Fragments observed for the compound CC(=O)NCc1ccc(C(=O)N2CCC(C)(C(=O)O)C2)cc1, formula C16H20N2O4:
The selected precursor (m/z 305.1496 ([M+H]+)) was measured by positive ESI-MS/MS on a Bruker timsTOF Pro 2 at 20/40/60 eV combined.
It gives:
Ion m/z & relative abundance (%) \\
90.0481 & 8 \\
128.0720 & 100 \\
176.0707 & 66 \\
200.1077 & 56 \\
219.1249 & 11 \\
223.0720 & 8 \\
231.1573 & 11 \\
281.0668 & 11 \\
305.1487 & 54 \\
CCS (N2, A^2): 191.0
